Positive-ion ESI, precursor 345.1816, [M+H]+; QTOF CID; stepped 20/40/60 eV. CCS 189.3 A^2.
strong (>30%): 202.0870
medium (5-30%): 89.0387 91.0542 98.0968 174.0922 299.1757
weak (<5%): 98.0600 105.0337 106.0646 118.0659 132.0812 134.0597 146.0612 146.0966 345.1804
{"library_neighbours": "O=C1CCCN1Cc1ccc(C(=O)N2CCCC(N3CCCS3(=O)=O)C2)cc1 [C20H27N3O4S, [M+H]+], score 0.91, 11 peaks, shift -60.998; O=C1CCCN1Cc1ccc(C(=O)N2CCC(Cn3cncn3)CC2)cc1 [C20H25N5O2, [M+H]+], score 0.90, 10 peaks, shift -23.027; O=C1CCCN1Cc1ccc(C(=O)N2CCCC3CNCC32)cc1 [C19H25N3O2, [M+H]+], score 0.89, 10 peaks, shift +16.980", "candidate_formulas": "C14H27F3N2O2S (-0.6 ppm), C19H24N2O4 (+2.1 ppm), C14H30F2N2OS2 (-7.1 ppm); 53 CHNOPSFCl formulas within 10 ppm", "formula": "C19H24N2O4", "fragments": "202.0870 C12H12NO2+, 174.0922 C11H12NO+, 98.0968 C6H12N+", "groups": "carboxylic acid, amide, lactam, benzene ring", "smiles": "O=C(NC1(C(=O)O)CCCCC1)c1ccc(CN2CCCC2=O)cc1"}
